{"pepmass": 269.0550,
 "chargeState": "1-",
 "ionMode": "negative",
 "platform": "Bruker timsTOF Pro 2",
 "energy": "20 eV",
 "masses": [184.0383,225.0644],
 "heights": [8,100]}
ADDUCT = [M-H]-
FORMULA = C12H9F3N2O2
PRECURSOR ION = C12H8F3N2O2-
SMILES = Cc1nn(-c2ccccc2)c(C(F)(F)F)c1C(=O)O
